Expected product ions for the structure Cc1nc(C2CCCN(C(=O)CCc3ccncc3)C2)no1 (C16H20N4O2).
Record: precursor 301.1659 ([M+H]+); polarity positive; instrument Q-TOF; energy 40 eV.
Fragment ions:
strong (>30%): 106.066 126.104 168.114
medium (5-30%): 109.077 139.087
weak (<5%): 84.081 127.087 134.061
CCS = 170.8
